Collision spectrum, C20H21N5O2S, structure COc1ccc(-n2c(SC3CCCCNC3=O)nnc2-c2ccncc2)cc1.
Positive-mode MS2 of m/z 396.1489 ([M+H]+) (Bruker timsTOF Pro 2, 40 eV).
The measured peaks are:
> 105.046 | 12
> 151.022 | 8
> 226.098 | 7
> 241.044 | 7 "C13H9N2OS+"
> 253.109 | 4 "C14H13N4O+"
> 255.060 | 3 "C14H11N2OS+"
> 256.067 | 4 "C12H10N5S+"
> 270.058 | 6
> 283.065 | 11 "C14H11N4OS+"
> 284.073 | 14
> 285.081 | 100 "C14H13N4OS+"
> 396.150 | 18 "C20H22N5O2S+"
